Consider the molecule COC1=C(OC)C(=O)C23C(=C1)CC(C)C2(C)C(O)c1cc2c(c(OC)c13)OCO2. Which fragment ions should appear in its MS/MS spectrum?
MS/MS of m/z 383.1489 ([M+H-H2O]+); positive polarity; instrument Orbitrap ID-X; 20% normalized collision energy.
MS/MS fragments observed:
Large (above 30% of base peak) | 313.1066 [C18H17O5+]; 341.1013 [C19H17O6+]
Medium (5-30%) | 298.0838 [C17H14O5+]; 326.0784 [C18H14O6+]; 355.1532 [C21H23O5+]
Small (below 5%) | 165.0544 [C9H9O3+]; 325.1425 [C20H21O4+]; 383.1478 [C22H23O6+]
